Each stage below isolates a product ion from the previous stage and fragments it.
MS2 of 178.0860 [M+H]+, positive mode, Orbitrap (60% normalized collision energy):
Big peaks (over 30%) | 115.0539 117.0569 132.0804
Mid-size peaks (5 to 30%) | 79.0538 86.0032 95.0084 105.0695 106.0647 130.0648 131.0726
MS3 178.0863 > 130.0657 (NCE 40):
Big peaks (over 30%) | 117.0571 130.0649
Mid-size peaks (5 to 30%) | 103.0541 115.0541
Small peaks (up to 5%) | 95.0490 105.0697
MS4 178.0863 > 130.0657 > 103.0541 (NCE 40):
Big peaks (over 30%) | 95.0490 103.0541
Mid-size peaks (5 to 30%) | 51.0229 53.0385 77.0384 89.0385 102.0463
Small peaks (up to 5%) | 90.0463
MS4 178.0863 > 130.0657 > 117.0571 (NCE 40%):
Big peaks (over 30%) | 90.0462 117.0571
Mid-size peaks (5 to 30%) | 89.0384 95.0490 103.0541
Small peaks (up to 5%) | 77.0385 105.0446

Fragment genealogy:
C10H12NO2+ -(CH4O2)-> C9H8N+ -(CHN)-> C8H7+
C10H12NO2+ -(CH4O2)-> C9H8N+ -(CH)-> C8H7N+
Formula	C10H11NO2
Smiles	O=C(O)C1CCNc2ccccc21
Name	1,2,3,4-tetrahydroquinoline-4-carboxylic acid
